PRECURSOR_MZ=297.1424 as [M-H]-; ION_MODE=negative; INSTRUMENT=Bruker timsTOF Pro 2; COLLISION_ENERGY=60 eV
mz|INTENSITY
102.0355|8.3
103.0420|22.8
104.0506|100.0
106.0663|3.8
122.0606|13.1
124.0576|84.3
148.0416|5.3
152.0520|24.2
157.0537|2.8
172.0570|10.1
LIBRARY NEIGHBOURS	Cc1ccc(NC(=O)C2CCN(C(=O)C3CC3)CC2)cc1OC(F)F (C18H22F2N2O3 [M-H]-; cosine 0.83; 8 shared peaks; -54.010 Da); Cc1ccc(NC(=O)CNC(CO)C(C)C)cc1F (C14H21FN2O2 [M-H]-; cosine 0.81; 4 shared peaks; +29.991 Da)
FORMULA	C15H20F2N2O2
SMILES	CCC1NCCC1C(=O)Nc1ccc(C)c(OC(F)F)c1
